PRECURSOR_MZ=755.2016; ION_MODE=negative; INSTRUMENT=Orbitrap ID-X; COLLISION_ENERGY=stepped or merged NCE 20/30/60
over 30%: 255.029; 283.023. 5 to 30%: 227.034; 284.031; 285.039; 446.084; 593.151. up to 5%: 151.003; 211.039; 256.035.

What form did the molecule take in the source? [M-H]-
Uncharged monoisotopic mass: 756.2113
Major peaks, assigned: 284.031 C15H8O6-, 283.023 C15H7O6-, 255.029 C14H7O5-
Formula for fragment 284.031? C15H8O6-
Substructure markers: 151.003 = flavonoid A-ring RDA ion (1,3A-)
Formula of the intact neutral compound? C33H40O20
Rings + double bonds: 14
Which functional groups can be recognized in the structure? phenol; alcohol; glycoside; benzene ring
Top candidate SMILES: CC1OC(OC2C(Oc3c(-c4ccc(O)cc4)oc4cc(OC5OC(CO)C(O)C(O)C5O)cc(O)c4c3=O)OC(CO)C(O)C2O)C(O)C(O)C1O
What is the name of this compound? Kaempferol 3-O-neohesperidoside 7-O-glucoside
Organisms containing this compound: Blackstonia perfoliata, Allium ursinum, among others
